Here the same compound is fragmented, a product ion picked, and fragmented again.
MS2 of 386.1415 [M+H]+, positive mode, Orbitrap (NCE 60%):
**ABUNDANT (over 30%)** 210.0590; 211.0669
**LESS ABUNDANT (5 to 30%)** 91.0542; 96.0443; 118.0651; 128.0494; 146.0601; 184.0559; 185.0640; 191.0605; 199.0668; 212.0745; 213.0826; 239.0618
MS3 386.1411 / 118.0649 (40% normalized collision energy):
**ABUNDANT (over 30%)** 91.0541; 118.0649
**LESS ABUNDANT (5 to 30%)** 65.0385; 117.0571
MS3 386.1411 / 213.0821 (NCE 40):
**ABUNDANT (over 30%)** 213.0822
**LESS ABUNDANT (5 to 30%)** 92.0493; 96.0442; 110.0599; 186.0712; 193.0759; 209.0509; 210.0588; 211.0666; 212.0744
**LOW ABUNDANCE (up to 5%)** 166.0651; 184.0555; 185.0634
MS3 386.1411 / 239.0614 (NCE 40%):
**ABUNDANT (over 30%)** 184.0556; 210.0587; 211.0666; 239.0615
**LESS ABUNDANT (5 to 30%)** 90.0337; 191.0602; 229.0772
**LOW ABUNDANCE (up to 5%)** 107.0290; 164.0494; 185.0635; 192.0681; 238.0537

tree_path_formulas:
C22H17FN5O+, minus C14H9FN4O gives C8H8N+
formula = C22H16FN5O
smiles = c12ccccc1CCN2C(=O)c1nnn(-c2ccccc2F)c1-c1ccccn1
